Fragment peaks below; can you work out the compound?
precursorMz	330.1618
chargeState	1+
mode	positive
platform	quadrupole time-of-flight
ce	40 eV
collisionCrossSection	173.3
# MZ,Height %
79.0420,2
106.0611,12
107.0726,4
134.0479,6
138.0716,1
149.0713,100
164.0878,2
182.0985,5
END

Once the [M+H]+ adduct is accounted for, M = 330.1618 - 1.0073 = 329.1545 Da.
Mass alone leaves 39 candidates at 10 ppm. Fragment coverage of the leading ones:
C18H20FN3O2 +1.7 ppm, 100%
C15H21F2N3O3 -1.7 ppm, 100%
C10H19N9O4 -4.5 ppm, 100%
Fragment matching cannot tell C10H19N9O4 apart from C18H20FN3O2; the correct formula is C18H20FN3O2 (+1.7 ppm, RDBE 10).
Candidate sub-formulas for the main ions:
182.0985 C10H13FNO+, loss of C8H8N2O
149.0713 C8H9N2O+, loss of C10H12FNO
134.0479 C7H6N2O+, loss of C11H15FNO
107.0726 C7H9N+, loss of C11H12FN2O2
These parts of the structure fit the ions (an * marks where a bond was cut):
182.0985 *N1CCOC(c2cccc(F)c2)C1
149.0713 *C(=O)NC(C)c1cccnc1
134.0479 *C(=O)NC(*)c1cccnc1
107.0726 *C(C)c1cccnc1
Answer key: 2-(3-fluorophenyl)-N-[1-(pyridin-3-yl)ethyl]morpholine-4-carboxamide (C18H20FN3O2); SMILES CC(NC(=O)N1CCOC(c2cccc(F)c2)C1)c1cccnc1
